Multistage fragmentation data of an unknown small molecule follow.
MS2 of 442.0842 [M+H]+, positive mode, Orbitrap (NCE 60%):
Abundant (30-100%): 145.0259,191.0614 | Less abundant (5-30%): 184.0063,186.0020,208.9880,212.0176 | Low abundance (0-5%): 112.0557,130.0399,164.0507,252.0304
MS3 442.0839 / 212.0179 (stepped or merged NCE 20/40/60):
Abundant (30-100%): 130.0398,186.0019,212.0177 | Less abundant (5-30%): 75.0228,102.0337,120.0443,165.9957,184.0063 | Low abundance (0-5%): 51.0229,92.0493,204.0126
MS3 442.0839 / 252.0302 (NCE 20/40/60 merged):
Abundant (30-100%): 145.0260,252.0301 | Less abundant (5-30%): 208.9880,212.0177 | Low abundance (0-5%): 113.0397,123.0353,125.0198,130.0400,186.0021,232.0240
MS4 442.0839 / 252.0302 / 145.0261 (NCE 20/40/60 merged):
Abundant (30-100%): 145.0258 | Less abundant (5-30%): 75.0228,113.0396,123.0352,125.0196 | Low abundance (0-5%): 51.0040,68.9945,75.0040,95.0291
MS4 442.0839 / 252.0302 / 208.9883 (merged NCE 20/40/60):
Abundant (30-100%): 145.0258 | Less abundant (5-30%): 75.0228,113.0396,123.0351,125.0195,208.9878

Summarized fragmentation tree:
C19H16F4N3O3S+, minus C10H9F3N2O gives C9H7FNO2S+
C19H16F4N3O3S+, minus C10H7FN2O gives C9H9F3NO2S+, minus C2H5NO2S gives C7H4F3+
C19H16F4N3O3S+, minus C10H7FN2O gives C9H9F3NO2S+, minus C2H5N gives C7H4F3O2S+
FORMULA: C19H15F4N3O3S
SMILES: O=S(=O)(NCCOc1ccc(-c2ccc(F)cc2)nn1)c1ccccc1C(F)(F)F
